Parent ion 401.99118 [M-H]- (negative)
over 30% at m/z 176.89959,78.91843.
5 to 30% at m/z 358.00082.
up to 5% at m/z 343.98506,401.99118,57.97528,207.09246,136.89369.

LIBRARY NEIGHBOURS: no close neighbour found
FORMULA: C17H14BrN3O2S
PRECURSOR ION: C17H13BrN3O2S-
CLASS: Azoles / Triazoles
GROUPS: carboxylic acid, thioether, benzene ring, aryl bromide
NAME: Lesinurad
SMILES: C1CC1c1ccc(-n2c(Br)nnc2SCC(=O)O)c2ccccc12
INSTRUMENT: Orbitrap ID-X
COLLISION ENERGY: stepped or merged NCE 15/20/60
